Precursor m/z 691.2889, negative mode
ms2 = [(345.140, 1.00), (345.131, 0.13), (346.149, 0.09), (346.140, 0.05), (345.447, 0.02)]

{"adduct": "[2M-H]-", "formula": "C17H22N4O2S", "instrument": "Bruker timsTOF Pro 2", "collision_energy": "20 eV"}
